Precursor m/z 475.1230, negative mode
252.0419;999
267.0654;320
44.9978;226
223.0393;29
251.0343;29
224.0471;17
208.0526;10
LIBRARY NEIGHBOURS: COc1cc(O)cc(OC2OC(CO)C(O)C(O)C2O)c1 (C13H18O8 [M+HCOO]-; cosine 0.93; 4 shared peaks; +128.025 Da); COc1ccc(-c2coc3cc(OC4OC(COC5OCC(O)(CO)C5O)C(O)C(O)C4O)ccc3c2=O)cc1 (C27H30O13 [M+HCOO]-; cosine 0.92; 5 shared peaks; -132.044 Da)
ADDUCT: [M+HCOO]-
FORMULA: C22H22O9
NAME: Ononin
SMILES: COc1ccc(-c2coc3cc(OC4OC(CO)C(O)C(O)C4O)ccc3c2=O)cc1
REPORTED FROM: Trifolium pratense, Glycyrrhiza uralensis, Cicer arietinum and 55 more
INSTRUMENT: Orbitrap ID-X
COLLISION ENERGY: 60% (normalized)
